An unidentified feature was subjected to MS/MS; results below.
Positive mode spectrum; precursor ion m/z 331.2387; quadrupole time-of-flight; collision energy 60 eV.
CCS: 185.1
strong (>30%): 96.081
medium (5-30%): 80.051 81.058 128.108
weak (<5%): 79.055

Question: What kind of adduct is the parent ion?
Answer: [M+H]+
Question: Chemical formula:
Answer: C20H30N2O2
Question: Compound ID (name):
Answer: 4-benzyl-1-(4-methoxy-1,2-dimethylpyrrolidine-2-carbonyl)piperidine
Question: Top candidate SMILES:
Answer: COC1CN(C)C(C)(C(=O)N2CCC(Cc3ccccc3)CC2)C1
